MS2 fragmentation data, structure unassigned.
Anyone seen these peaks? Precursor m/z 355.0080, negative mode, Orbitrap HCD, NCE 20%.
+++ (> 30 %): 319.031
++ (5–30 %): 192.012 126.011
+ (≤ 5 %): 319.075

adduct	[M+Cl]-
neutral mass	320.0386
precursor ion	C15H13Cl2N2O2S-
fragments	319.031 C15H12ClN2O2S-; 192.012 C9H6NO2S-; 126.011 C6H5ClN-
neutral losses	ClH (hydrogen chloride) to 319.031
formula	C15H13ClN2O2S
rdbe	10
groups	aniline nitrogen; benzene ring; aryl chloride
smiles	S=C(NCc1ccc2c(c1)OCO2)Nc1ccc(Cl)cc1
name	1-(1,3-benzodioxol-5-ylmethyl)-3-(4-chlorophenyl)thiourea
